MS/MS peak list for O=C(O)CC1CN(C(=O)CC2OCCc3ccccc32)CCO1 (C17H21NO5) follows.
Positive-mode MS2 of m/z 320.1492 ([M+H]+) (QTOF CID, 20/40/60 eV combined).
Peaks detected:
strong (>30%): 133.0660
medium (5-30%): 105.0710 146.0821 320.1499
weak (<5%): 77.0401 79.0558 91.0554 103.0555 115.0553 128.0710
CCS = 171.2
